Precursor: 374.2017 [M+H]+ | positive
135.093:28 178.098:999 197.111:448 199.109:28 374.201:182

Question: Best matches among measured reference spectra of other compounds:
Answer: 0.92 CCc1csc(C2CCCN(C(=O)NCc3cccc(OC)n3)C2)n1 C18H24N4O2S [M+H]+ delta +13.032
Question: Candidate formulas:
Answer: C13H26F3N5O4 (+2.0 ppm), C19H27N5OS (+2.1 ppm), C18H32ClN3OS (-2.8 ppm); 52 CHNOPSFCl formulas within 10 ppm
Question: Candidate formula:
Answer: C19H27N5OS
Question: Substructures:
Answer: urea; pyridine; piperidine; thiazole
Question: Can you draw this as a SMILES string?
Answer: CCc1csc(C2CCCN(C(=O)NCc3cccc(N(C)C)n3)C2)n1
Question: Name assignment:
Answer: N-{[6-(dimethylamino)pyridin-2-yl]methyl}-3-(4-ethyl-1,3-thiazol-2-yl)piperidine-1-carboxamide
Question: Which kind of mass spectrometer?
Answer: Bruker timsTOF Pro 2
Question: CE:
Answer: 20 eV
Question: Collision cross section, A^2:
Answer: 185.3
